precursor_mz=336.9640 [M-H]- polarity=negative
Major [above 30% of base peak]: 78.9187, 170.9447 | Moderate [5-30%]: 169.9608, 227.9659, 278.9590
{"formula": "C13H11BrN2O2S", "diagnostic_ions": "78.9187 = bromide", "rdbe": "9", "name": "2-(3-bromophenoxy)-N'-(2-thienylmethylene)acetohydrazide", "smiles": "O=C(COc1cccc(Br)c1)NN=Cc1cccs1", "instrument": "Orbitrap ID-X, MSn scans merged into one pseudo-MS2", "collision_energy": "stepped or merged NCE 20/30/40/60"}
